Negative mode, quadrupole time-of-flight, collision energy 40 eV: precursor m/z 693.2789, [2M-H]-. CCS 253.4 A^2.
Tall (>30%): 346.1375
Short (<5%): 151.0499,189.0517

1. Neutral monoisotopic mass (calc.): 347.1445
2. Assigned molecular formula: C18H19F2N3O2
3. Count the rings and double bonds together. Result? 10
